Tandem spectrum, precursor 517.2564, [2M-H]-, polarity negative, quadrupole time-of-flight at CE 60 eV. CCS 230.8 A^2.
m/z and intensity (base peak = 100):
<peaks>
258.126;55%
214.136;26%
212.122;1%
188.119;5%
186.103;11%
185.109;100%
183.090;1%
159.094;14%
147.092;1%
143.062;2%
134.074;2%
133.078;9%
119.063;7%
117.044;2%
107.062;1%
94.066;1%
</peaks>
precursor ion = C28H33N6O4-
formula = C14H17N3O2
rdbe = 8
smiles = n1cnc(N2CCC3C(C2)C3C(=O)O)cc1C1CC1
